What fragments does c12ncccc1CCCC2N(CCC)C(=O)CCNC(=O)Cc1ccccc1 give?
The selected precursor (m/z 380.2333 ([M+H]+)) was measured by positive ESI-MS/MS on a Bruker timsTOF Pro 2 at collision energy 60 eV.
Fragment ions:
{"mass_to_charge": [72.045,91.055,114.092,115.055,117.058,120.081,130.066,132.081,136.077],
 "height": [4,20,3,4,51,5,14,100,2],
 "assignment": ["C3H6NO+","C7H7+","C6H12NO+","C9H7+","C8H7N+","C8H10N+","C9H8N+","C9H10N+","C8H10NO+"]}
